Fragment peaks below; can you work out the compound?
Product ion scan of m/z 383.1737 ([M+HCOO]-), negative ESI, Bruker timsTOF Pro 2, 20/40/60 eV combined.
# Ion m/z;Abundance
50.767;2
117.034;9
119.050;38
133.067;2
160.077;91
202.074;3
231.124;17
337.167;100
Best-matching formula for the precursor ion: C20H23N4O4-. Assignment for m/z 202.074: C11H10N2O2-. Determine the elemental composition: C19H22N4O2. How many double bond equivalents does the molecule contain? 11. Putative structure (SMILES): CC(NC(=O)NC1CCCc2c1cnn2C)c1cc2ccccc2o1.
